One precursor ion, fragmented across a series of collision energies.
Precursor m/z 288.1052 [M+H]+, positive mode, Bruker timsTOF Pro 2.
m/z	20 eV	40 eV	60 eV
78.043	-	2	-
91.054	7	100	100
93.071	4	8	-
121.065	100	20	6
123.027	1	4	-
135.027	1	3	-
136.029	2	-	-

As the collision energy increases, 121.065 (C8H9O+) gives way to 91.054 (C7H7+) as the dominant ion.
Q: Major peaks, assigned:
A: 121.065 C8H9O+, 91.054 C7H7+
Q: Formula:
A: C16H17NO2S
Q: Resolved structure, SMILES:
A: c1(OC)ccccc1CNC(=O)CSc1ccccc1
